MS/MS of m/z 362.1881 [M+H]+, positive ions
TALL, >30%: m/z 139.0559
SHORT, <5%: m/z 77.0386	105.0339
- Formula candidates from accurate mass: C19H24FN3O3 (+1.8 ppm), C15H30ClF2NO4 (-6.4 ppm), C19H27ClF3N (+6.7 ppm), C14H22F3N7O (-8.2 ppm); 58 CHNOPSFCl formulas within 10 ppm
- Give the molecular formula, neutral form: C19H24FN3O3
- Assign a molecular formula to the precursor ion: C19H25FN3O3+
- Fragment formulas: 139.0559 C8H8FO+; 105.0339 C7H5O+
- Signature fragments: 77.0386 = phenyl
- Double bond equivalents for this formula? 9
- Identify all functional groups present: amide, methoxy, tertiary amine, benzene ring, piperazine, aryl fluoride
- Write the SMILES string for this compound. CCc1noc(C)c1C(=O)N1CCN(Cc2ccc(OC)c(F)c2)CC1
- Identify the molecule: 1-(3-ethyl-5-methyl-1,2-oxazole-4-carbonyl)-4-[(3-fluoro-4-methoxyphenyl)methyl]piperazine
- Which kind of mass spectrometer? Bruker timsTOF Pro 2
- Energy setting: 40 eV
- Collision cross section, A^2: 193.5
